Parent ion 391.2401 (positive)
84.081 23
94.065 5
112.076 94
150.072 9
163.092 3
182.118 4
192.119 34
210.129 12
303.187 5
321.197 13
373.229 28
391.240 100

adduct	[M+H]+
formula	C22H31FN2O3
fragments	373.229 C22H30FN2O2+; 321.197 C18H26FN2O2+; 303.187 C18H24FN2O+; 210.129 C12H17FNO+; 192.119 C12H15FN+; 150.072 C9H9FN+; 112.076 C6H10NO+; 84.081 C5H10N+
diagnostic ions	84.081 = tetrahydropyridinium (piperidine type)
smiles	CC(C)C(=O)N1CCC(C(=O)N2CCC(O)(Cc3cccc(F)c3)CC2)CC1
instrument	Bruker timsTOF Pro 2
collision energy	stepped 20/40/60 eV
ccs	196.8
